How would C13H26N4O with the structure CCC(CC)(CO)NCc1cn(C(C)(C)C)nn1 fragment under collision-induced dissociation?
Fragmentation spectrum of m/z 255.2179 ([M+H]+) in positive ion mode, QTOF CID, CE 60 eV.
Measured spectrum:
82.0408	100
94.0655	43
99.0671	15
77.0389	5
80.0499	5
70.0407	4
108.0809	3
93.0585	3
83.0859	2
Ion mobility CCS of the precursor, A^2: 168.0
